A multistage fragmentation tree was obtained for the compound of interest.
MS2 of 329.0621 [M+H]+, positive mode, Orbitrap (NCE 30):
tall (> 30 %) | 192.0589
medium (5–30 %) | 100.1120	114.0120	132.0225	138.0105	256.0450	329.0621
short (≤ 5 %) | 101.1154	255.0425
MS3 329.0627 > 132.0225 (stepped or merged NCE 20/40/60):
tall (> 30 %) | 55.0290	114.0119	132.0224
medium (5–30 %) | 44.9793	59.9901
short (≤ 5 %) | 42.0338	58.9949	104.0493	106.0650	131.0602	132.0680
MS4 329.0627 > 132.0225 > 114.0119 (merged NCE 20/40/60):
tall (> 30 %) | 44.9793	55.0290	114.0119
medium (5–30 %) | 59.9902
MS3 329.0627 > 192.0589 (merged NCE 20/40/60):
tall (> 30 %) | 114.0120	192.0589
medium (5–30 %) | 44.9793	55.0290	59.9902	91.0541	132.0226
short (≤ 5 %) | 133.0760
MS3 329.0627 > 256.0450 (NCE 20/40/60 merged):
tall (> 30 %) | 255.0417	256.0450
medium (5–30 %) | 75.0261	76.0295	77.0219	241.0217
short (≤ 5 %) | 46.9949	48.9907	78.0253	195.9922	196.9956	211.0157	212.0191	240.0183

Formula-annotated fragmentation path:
C16H14ClN4S+ -(C7H4ClN)-> C9H10N3S+
- Anyone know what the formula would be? C16H13ClN4S
- SMILES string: Clc1ccccc1C1Nn2c(Cc3ccccc3)nnc2S1
